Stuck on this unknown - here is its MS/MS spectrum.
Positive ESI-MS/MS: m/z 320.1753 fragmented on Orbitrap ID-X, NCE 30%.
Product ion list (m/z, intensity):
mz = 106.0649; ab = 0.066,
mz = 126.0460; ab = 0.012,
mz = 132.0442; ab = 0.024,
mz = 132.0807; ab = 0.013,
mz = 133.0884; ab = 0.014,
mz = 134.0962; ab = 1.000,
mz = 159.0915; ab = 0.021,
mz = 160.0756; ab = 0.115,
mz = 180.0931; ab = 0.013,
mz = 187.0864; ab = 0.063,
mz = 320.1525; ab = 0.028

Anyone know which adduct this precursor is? [M+H]+. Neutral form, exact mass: 319.1685. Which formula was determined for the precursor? C20H22N3O+. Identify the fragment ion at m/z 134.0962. C9H12N+. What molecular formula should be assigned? C20H21N3O. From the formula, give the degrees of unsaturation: 12. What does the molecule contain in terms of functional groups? urea; benzene ring; indole. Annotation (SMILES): CCn1cc(NC(=O)N2CCCc3ccccc32)c2ccccc21.
